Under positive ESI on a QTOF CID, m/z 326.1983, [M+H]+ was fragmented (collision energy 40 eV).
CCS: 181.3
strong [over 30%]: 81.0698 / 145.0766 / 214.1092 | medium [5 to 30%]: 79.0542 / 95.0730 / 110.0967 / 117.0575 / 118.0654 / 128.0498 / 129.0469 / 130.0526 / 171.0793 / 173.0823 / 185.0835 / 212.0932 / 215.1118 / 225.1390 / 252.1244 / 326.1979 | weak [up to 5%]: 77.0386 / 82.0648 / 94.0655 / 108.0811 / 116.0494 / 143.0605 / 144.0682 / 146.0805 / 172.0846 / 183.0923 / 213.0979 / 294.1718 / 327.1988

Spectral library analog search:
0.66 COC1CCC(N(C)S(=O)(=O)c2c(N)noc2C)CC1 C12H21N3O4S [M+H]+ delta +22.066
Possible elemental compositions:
C15H32FNOS2 (+0.3 ppm), C10H25ClFN9 (+1.5 ppm), C18H23N5O (+2.3 ppm), C17H28ClN3O (-3.3 ppm), C15H33ClNO2P (-8.4 ppm); 21 CHNOPSFCl formulas within 10 ppm
Provide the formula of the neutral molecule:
C18H23N5O
Exercise: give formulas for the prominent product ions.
214.1092 C11H12N5+; 185.0835 C10H9N4+; 110.0967 C7H12N+; 81.0698 C6H9+; 79.0542 C6H7+
What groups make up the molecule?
methoxy, benzene ring
What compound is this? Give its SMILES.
COC1CCC(N(C)c2nn3c(C)nnc3c3ccccc23)CC1
